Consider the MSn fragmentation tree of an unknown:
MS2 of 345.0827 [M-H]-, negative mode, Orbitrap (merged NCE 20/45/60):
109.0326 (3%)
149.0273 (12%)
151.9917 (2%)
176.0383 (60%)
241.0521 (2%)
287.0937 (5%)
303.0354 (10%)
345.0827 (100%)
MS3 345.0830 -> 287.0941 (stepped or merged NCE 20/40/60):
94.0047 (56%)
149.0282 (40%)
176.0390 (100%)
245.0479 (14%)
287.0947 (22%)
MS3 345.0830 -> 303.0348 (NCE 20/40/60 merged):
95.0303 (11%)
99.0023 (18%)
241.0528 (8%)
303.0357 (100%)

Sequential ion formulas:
C16H14FN4O2S- -(C2H2S)-> C14H12FN4O2-
Q: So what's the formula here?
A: C16H15FN4O2S
Q: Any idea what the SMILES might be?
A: CCCOc1cn(-c2ccc(F)cc2)nc1C(=O)Nc1nccs1
